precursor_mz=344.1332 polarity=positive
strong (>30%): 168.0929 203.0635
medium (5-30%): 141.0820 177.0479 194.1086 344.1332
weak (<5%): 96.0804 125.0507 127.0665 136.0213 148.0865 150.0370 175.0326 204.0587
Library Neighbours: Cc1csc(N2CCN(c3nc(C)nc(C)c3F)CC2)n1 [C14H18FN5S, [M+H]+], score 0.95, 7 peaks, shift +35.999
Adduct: [M+H]+
Neutral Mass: 343.1267
Formula: C17H18FN5S
Fragments: 203.0635 C11H11N2S+; 177.0479 C9H9N2S+; 168.0929 C8H11FN3+
Groups: benzene ring; piperazine; thiazole; pyrimidine; aryl fluoride
Smiles: Cc1nc(C)c(F)c(N2CCN(c3nc4ccccc4s3)CC2)n1
Name: 2-[4-(5-fluoro-2,6-dimethylpyrimidin-4-yl)piperazin-1-yl]-1,3-benzothiazole
Instrument: Orbitrap ID-X
Collision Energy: NCE 45
